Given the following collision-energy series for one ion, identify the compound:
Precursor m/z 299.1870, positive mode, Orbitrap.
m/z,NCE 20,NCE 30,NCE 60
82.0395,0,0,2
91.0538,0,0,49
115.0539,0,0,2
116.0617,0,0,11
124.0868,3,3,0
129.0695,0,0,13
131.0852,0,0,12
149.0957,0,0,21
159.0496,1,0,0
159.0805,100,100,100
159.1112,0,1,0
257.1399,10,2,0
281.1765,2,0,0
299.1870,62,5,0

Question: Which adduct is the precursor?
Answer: [M+H]+
Question: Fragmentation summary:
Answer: 159.0805 C11H11O+; 131.0852 C10H11+; 129.0695 C10H9+; 116.0617 C9H8+; 91.0538 C7H7+
Question: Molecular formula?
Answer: C17H22N4O
Question: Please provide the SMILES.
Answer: CC(C)n1cnnc1CNC(=O)c1ccc2c(c1)CCCC2
